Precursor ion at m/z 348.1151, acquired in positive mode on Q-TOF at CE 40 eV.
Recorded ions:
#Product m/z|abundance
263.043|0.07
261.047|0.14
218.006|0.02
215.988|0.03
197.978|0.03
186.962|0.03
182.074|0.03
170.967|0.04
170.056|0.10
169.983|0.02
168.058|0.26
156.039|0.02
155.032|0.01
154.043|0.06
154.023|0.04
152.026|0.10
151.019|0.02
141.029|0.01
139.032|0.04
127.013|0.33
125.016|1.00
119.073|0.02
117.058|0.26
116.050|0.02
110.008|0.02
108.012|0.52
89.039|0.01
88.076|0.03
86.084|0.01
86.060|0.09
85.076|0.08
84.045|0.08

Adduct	[M+H]+
Neutral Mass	347.1070
Precursor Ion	C14H23ClN3O3S+
Fragments	168.058 C9H11ClN+, 125.016 C7H6Cl+, 108.012 C2H6NO2S+
Diagnostic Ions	125.016 = chlorobenzyl
Formula	C14H22ClN3O3S
Rdbe	5
Groups	tertiary amine, sulfonamide, benzene ring, morpholine, aryl chloride
Smiles	CN(C)C(CNS(=O)(=O)N1CCOCC1)c1ccccc1Cl
